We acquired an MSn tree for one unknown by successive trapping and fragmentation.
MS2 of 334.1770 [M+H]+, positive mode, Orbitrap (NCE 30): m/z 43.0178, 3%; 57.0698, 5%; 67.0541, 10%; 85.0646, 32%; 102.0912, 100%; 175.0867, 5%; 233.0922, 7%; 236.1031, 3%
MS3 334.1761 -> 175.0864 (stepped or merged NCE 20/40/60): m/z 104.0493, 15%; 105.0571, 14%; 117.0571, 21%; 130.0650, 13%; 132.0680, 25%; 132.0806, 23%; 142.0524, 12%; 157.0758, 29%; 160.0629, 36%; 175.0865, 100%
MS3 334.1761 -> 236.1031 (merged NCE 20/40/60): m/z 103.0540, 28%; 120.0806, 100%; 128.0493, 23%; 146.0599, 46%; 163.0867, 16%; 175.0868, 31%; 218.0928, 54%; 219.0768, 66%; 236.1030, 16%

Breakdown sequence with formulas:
C17H24N3O4+ -(C7H13NO3)-> C10H11N2O+
C17H24N3O4+ -(C6H10O)-> C11H14N3O3+
Formula: C17H23N3O4
Smiles: COC(=O)N1CCc2ccc(NC(=O)NC3CCOCC3)cc2C1
